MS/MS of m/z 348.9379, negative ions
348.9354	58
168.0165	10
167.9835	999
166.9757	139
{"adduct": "[M-H]-", "formula": "C10H6BrF3N4S", "smiles": "FC(F)(F)c1nnc2n1NC(c1ccc(Br)cc1)S2", "instrument": "Orbitrap ID-X", "collision_energy": "NCE 15"}
